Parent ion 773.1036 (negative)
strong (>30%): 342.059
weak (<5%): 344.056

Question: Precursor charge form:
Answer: [2M-H]-
Question: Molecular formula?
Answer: C14H17N3O6S2
Question: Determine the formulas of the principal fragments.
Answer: 342.059 C13H16N3O4S2-
Question: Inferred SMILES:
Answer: Cc1nc(C(C)NC(=O)c2ccc(CNS(C)(=O)=O)o2)sc1C(=O)O
Question: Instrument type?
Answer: Bruker timsTOF Pro 2
Question: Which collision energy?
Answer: 40 eV
Question: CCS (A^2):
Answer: 256.2
